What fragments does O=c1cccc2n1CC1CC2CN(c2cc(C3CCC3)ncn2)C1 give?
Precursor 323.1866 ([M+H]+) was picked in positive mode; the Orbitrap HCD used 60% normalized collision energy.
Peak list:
mz_values: [323.1866,295.1553,176.1182,160.0756,148.0868,136.0867]
intensity_values: [8,100,10,53,72,7]
